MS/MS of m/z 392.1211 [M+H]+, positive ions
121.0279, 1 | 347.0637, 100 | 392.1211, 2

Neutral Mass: 391.1144
Candidate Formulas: C19H16F3N3O3 (-1.4 ppm), C16H23ClFN3O3S (+1.4 ppm), C17H15F6N3O (+4.8 ppm), C14H20ClF2N7S (-4.9 ppm); 72 CHNOPSFCl formulas within 5 ppm
Formula: C19H16F3N3O3
Precursor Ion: C19H17F3N3O3+
Fragments: 347.0637 C17H10F3N2O3+
Smiles: CCNC(=O)c1ccc(NC(=O)c2cc3c(C(F)(F)F)cc(C)nc3o2)cc1
Instrument: Orbitrap ID-X
Collision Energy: NCE 20%
